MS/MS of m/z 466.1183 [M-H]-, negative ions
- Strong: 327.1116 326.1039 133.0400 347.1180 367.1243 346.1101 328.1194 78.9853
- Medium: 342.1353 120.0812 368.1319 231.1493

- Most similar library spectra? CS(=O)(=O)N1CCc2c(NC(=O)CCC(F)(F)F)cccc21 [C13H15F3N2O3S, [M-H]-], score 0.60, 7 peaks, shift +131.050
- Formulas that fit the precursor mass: C23H14FN9O2 (+0.3 ppm), C24H28Cl2FNOS (+0.7 ppm), C17H21F4N5O4S (+1.2 ppm), C20H20F3N5O3S (+3.6 ppm), C17H24F3N5O3S2 (-3.6 ppm); 156 CHNOPSFCl formulas within 5 ppm
- Proposed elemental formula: C20H20F3N5O3S
- Precursor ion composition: C20H19F3N5O3S-
- Major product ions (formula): 368.1319 C19H16F2N5O-, 120.0812 C8H10N-, 78.9853 CH3O2S-
- Structure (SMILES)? c1nc(Nc2ccc(O)cc2)nc(NCc2cccc(N(C)S(C)(=O)=O)c2)c1C(F)(F)F
- MS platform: Orbitrap ID-X
- Which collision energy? NCE 45%
